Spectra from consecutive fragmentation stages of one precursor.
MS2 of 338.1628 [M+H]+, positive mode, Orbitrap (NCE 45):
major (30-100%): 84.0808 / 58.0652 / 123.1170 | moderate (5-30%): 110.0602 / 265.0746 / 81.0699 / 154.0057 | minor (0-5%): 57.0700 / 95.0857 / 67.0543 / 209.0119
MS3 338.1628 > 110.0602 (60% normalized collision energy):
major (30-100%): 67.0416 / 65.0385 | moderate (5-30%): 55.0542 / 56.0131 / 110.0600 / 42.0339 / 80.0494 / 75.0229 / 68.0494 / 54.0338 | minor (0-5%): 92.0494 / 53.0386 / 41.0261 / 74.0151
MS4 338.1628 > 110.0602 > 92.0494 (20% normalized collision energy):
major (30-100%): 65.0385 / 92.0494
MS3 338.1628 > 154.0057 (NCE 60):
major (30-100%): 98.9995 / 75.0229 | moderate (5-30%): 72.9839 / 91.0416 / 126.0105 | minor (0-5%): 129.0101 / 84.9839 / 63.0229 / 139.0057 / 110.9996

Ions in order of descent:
C17H25ClN3O2+ -(C11H17ClN2O)-> C6H8NO+ -(H2O)-> C6H6N+
C17H25ClN3O2+ -(C10H20N2O)-> C7H5ClNO+
1. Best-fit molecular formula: C17H24ClN3O2
2. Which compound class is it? Amino acids, peptides, and analogues
3. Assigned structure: O=C(NC1CC(C)(C)NC(C)(C)C1)C(=O)Nc1ccc(Cl)cc1
